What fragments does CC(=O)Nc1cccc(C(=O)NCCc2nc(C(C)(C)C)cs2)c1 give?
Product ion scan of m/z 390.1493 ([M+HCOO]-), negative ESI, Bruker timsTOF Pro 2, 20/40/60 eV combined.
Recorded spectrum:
96.999|79 <C4H3NS->
113.043|23
135.057|62 <C7H7N2O->
147.056|68 <C8H7N2O->
154.070|275 <C8H12NS->
177.067|265 <C9H9N2O2->
189.068|28 <C10H9N2O2->
344.144|1000 <C18H22N3O2S->
Ion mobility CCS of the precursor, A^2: 199.8
